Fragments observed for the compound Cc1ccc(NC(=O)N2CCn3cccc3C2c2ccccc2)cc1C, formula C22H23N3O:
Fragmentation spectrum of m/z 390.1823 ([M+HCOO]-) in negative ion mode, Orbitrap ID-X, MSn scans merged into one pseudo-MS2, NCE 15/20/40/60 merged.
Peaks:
over 30% at m/z 120.0815,189.1031,344.1765.
5 to 30% at m/z 41.9984,44.9977,66.0345,92.0499,119.0612,146.0610,197.1082,243.1137.
up to 5% at m/z 110.0243,117.0455,174.0560,195.0926,243.0772.
